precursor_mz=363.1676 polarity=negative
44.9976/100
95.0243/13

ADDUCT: [M+HCOO]-
FORMULA: C16H22N4O3
PRECURSOR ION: C17H23N4O5-
GROUPS: amide; lactam; pyrimidine
SMILES: CN1CC(C(=O)NC2CCC(Oc3ncccn3)CC2)CC1=O
INSTRUMENT: Orbitrap ID-X
COLLISION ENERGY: NCE 60%
